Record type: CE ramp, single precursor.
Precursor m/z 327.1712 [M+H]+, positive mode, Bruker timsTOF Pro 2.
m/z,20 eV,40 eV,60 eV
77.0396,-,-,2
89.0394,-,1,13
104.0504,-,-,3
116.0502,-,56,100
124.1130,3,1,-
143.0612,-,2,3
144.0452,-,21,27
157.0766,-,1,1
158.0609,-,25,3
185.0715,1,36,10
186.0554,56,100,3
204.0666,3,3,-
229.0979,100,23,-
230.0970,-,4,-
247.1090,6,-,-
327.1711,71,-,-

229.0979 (C13H13N2O2+) rules the low-energy spectrum, and 116.0502 (C8H6N+) rules the high-energy one.
1. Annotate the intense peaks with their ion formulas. 229.0979 C13H13N2O2+; 186.0554 C11H8NO2+; 185.0715 C11H9N2O+; 158.0609 C10H8NO+; 144.0452 C9H6NO+; 116.0502 C8H6N+
2. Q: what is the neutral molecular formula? C19H22N2O3
3. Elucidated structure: Cc1oc(-c2ccccc2)nc1C(=O)N1CCOC2CCCCC21
